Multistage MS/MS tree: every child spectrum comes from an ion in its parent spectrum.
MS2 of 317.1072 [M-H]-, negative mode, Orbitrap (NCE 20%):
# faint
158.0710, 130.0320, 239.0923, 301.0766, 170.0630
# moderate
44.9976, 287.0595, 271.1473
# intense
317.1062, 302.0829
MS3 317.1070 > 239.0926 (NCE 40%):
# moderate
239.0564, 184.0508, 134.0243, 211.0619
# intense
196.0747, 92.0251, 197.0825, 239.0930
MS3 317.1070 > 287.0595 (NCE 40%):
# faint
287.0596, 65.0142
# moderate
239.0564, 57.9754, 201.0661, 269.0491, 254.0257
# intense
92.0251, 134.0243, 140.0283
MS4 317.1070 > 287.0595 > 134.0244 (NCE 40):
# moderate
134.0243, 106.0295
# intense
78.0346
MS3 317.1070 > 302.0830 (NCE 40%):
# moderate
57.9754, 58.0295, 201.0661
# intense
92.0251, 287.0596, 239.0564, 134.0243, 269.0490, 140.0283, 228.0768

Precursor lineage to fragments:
C15H17N4O2S- -(C2H6OS)-> C13H11N4O-
C15H17N4O2S- -(C2H6)-> C13H11N4O2S-
C15H17N4O2S- -(CH3)-> C14H14N4O2S-
1. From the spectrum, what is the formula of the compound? C15H18N4O2S
2. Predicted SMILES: O=C(C)Nc1ccc(OC)c(Nc2nc(SC)ncc2C)c1
